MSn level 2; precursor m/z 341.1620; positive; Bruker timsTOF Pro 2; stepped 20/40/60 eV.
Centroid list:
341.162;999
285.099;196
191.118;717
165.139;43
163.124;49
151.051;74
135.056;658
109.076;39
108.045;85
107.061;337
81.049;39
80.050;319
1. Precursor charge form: [M+H]+
2. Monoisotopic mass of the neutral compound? 340.1535
3. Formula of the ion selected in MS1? C18H21N4O3+
4. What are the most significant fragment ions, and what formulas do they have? 285.099 C14H13N4O3+; 191.118 C11H15N2O+; 135.056 C7H7N2O+; 108.045 C6H6NO+; 107.061 C6H7N2+
5. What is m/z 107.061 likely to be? C6H7N2+
6. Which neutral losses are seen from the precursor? C4H8 (butene) to 285.099
7. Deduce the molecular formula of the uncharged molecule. C18H20N4O3
8. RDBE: 11
9. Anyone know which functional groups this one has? amide, benzene ring, pyrazole
10. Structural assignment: CC(C)Cn1ncc(C(=O)Nc2ccc3oc(=O)[nH]c3c2)c1C1CC1
